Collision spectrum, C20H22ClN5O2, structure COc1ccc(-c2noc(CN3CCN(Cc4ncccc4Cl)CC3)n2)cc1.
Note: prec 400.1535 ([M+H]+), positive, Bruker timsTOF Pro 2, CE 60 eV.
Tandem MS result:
peak 70.066 29 / peak 83.061 172 / peak 90.034 25 / peak 97.077 168 / peak 98.084 1000 / peak 111.093 59 / peak 114.012 39 / peak 117.058 36 / peak 126.011 207 / peak 140.027 148 / peak 145.077 79 / peak 152.027 110 / peak 154.043 29 / peak 167.038 85 / peak 181.053 82 / peak 209.072 42
